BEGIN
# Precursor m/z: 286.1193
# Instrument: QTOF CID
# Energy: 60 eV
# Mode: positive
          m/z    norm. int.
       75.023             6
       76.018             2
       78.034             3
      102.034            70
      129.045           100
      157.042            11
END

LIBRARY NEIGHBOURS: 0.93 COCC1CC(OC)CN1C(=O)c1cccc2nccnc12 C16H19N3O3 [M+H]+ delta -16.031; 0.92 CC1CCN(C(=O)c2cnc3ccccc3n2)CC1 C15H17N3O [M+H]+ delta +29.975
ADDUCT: [M+H]+
FORMULA: C15H15N3O3
FRAGMENTS: 129.045 C8H5N2+
GROUPS: carboxylic acid; amide; benzene ring; pyrrolidine
SMILES: CC1(C(=O)O)CCN(C(=O)c2ccc3nccnc3c2)C1
